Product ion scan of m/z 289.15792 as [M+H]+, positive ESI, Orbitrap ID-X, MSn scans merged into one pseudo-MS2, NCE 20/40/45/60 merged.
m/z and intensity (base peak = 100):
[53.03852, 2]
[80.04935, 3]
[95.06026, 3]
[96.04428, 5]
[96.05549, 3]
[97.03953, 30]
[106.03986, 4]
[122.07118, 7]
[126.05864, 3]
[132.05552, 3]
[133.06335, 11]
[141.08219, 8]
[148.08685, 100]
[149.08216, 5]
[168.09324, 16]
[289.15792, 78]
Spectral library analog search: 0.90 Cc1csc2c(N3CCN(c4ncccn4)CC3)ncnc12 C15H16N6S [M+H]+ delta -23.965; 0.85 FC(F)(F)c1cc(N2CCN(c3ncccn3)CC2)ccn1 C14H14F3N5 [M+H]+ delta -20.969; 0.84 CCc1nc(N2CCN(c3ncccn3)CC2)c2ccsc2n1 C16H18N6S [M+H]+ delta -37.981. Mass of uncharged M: 288.1499. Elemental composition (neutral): C14H17FN6. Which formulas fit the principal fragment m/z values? 168.09324 C8H11FN3+; 148.08685 C8H10N3+; 122.07118 C6H8N3+. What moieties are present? piperazine; pyrimidine; aryl fluoride. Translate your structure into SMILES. CCc1ncnc(N2CCN(c3ncccn3)CC2)c1F.
